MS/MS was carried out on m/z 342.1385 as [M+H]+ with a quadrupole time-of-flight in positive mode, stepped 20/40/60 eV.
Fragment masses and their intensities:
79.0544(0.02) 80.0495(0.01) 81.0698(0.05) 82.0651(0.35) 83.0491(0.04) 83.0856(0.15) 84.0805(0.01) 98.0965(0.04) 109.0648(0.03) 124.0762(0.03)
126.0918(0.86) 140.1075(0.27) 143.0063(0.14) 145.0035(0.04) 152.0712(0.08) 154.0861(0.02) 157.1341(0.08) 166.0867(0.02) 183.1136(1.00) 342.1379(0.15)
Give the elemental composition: C16H21ClFN3O2
Elucidated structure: CNC(=O)CC1CCN(C(=O)NCc2ccc(Cl)cc2F)CC1
